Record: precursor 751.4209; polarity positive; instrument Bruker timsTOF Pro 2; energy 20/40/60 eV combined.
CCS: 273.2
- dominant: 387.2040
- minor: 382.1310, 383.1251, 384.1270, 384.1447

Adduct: [2M+Na]+
Formula: C23H28N2O2
